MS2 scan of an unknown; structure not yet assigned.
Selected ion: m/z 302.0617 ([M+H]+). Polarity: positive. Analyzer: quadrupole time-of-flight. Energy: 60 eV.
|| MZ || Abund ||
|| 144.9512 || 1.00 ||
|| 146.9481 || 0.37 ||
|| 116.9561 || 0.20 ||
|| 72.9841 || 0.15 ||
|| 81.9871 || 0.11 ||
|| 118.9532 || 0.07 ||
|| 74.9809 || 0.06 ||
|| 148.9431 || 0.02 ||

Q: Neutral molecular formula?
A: C13H16ClNO3S
Q: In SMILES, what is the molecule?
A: O=C(O)CCC1CCCN(C(=O)c2sccc2Cl)C1
